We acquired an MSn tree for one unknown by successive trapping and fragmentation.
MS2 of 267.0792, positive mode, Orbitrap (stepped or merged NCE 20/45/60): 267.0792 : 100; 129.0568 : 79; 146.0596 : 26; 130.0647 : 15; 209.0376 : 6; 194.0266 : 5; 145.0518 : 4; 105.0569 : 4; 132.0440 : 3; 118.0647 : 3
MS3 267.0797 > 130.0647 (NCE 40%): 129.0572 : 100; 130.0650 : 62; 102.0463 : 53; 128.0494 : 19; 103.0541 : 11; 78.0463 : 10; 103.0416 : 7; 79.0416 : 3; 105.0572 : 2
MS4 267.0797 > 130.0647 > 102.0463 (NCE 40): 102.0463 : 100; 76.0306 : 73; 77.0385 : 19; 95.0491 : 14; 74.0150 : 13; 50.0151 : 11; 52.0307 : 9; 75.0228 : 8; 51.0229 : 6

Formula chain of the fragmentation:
C12H15N2O3S+ -(C3H7NO3S)-> C9H8N+ -(CH2N)-> C8H6+
Question: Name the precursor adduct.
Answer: [M+H]+
Question: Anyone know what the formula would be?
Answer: C12H14N2O3S
Question: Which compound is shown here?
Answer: N-(2-methoxyethyl)isoquinoline-5-sulfonamide
Question: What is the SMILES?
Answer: C(CNS(=O)(=O)c1cccc2cnccc12)OC
